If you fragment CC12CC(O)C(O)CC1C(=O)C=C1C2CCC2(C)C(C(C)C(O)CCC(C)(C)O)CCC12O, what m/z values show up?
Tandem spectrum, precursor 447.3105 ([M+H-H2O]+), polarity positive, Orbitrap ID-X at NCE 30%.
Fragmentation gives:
Intense [>30%]: [81.070	99.080	109.101	301.180	303.196	331.227	411.290	429.302]
Moderate [5-30%]: [127.111	267.175	285.185	302.189	355.228]
